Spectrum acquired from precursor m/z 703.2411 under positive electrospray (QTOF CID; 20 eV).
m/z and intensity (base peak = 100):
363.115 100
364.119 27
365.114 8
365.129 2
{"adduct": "[2M+Na]+", "formula": "C16H21FN2O3S"}
